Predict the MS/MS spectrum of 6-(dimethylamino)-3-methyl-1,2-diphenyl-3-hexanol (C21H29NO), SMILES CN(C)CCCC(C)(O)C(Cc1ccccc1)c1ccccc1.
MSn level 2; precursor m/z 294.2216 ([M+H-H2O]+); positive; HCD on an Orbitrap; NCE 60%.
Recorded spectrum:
(58.0648,0.16)
(91.0538,1.00)
(103.0537,0.08)
(105.0694,0.26)
(117.0694,0.07)
(129.0694,0.11)
(131.0851,0.18)
(166.0771,0.07)
